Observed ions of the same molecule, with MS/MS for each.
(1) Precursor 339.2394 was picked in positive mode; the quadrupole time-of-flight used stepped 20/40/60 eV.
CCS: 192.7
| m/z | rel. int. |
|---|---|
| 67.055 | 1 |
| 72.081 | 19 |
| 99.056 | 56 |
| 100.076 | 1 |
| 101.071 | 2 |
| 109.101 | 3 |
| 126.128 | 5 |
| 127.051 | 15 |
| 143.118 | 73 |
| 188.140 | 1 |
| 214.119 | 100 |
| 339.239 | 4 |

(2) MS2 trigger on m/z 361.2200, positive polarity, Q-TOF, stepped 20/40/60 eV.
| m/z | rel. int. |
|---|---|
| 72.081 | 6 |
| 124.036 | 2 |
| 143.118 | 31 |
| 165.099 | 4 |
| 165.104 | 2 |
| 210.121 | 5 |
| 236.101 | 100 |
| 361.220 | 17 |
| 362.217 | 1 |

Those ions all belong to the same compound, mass 338.2321 from 339.2394 as [M+H]+, 338.2308 from 361.2200 as [M+Na]+.
Identify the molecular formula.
C17H30N4O3
Annotate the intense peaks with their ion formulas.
from the [M+H]+ precursor, 214.119 C9H16N3O3+, 143.118 C7H15N2O+, 127.051 C5H7N2O2+, 99.056 C4H7N2O+, 72.081 C4H10N+
Which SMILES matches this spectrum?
CC(C)NC(=O)CN(C)CC(=O)NC(=O)NCCC1=CCCCC1
